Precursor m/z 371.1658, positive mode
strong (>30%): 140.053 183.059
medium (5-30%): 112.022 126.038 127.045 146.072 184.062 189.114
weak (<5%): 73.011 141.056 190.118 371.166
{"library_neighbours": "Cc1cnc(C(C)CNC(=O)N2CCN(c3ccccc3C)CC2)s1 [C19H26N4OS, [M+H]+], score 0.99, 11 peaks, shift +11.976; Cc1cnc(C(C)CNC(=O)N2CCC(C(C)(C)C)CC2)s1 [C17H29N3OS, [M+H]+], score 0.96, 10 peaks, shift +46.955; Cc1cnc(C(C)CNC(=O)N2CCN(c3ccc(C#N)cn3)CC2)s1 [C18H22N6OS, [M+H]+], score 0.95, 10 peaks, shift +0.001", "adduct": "[M+H]+", "neutral_mass": "370.1576", "formula": "C18H22N6OS", "smiles": "Cc1cnc(C(C)CNC(=O)N2CCN(c3ncccc3C#N)CC2)s1", "instrument": "Bruker timsTOF Pro 2", "collision_energy": "20/40/60 eV combined", "ccs": "191.3"}
